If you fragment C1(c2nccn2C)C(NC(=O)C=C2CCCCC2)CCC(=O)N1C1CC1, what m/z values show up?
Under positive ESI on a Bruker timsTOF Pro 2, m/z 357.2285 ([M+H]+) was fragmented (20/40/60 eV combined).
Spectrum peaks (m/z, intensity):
Strong (> 30 %)	123.081	178.098	235.156	357.229
Medium (5–30 %)	79.055	81.034	83.061	95.061	95.086	96.069	150.103	179.093	217.141	218.129	300.170	339.219
Weak (≤ 5 %)	67.055	109.077	135.092	190.134
